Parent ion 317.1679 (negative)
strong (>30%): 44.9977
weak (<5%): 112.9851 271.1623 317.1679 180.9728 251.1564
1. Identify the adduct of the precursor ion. [M+HCOO]-
2. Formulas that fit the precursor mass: C14H22F2N2O (-1.2 ppm), C17H21FN2 (+3.0 ppm), C16H26ClF (-3.7 ppm), C9H20N8O2 (-4.5 ppm); 5 CHNOPSFCl formulas within 5 ppm
3. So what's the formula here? C14H22F2N2O
4. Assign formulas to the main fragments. 271.1623 C14H21F2N2O-
5. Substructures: amide; secondary amine; pyrrolidine
6. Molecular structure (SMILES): CC1(CNC(=O)C23CCCC2NCC3)CC(F)(F)C1
7. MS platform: Orbitrap ID-X
8. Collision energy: 15% (normalized)
